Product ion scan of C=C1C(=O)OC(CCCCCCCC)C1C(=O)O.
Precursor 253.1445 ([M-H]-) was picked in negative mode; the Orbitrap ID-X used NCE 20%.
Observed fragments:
strong (>30%): 209.1544 [C13H21O2-]
medium (5-30%): 253.1440 [C14H21O4-] 165.1648 [C12H21-]
weak (<5%): 141.1285 [C9H17O-] 57.0343 [C3H5O-] 163.1492 [C12H19-]
